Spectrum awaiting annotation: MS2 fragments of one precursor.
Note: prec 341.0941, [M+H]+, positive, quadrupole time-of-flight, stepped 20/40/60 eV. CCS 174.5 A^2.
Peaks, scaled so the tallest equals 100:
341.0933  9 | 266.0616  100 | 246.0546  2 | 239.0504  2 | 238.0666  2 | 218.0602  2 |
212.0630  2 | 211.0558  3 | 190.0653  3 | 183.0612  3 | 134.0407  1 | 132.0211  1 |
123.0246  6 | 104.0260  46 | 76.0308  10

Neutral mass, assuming [M+H]+: 341.0941 - 1.0073 = 340.0868 Da.
Mass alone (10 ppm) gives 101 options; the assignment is C18H13FN2O4, error +2.6 ppm, RDBE 13.
Identify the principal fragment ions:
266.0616 C16H9FNO2+, loss of C2H5NO2
104.0260 C7H4O+, loss of C11H10FN2O3
76.0308 C6H4+, loss of C12H10FN2O4
This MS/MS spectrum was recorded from c1ccc(-c2ncc(-c3ccccc3F)o2)c(C(=O)OCC(N)=O)c1, which has the formula C18H13FN2O4.
